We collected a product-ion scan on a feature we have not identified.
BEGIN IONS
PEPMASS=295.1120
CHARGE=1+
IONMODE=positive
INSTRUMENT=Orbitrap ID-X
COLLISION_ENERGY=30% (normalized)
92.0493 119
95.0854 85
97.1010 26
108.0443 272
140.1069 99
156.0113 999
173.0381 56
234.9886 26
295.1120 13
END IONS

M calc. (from [M+H]+): 295.1120 - 1.0073 = 294.1047 Da
Candidates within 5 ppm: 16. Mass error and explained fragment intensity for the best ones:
C11H19FN2O4S -0.8 ppm, 98%
C9H13F3N6O2 -1.6 ppm, 39%
C12H12F2N6O +2.2 ppm, 93%
C14H18N2O3S +3.1 ppm, 98%
C10H17F2N4O2P -3.4 ppm, 98%
Tie-break: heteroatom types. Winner C14H18N2O3S (+3.1 ppm, RDBE 7); runner-up C11H19FN2O4S needs more element kinds.
Reading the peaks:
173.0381 C6H9N2O2S+, loss of C8H10O
156.0113 C6H6NO2S+, loss of C8H13NO
140.1069 C8H14NO+, loss of C6H5NO2S
108.0443 C6H6NO+, loss of C8H13NO2S
95.0854 C7H11+, loss of C7H8N2O3S
92.0493 C6H6N+, loss of C8H13NO3S
Q: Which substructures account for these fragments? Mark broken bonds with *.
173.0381 *NS(=O)(=O)Cc1cccnc1
156.0113 *S(=O)(=O)Cc1cccnc1
140.1069 *NC(=O)C1CCC2CC2C1
95.0854 *C1CCC2CC2C1
The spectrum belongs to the C14H18N2O3S compound O=C(NS(=O)(=O)Cc1cccnc1)C1CCC2CC2C1.
